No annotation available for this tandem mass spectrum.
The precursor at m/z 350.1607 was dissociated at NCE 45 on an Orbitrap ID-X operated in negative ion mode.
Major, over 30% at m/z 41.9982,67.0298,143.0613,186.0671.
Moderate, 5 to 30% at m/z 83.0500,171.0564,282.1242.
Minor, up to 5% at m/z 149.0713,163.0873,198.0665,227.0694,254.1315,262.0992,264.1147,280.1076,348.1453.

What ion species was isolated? [M-H]-
Predicted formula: C19H21N5O2
Suggested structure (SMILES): O=C(NC1CC(Cn2cccn2)CC1O)c1cccc(-c2ccn[nH]2)c1
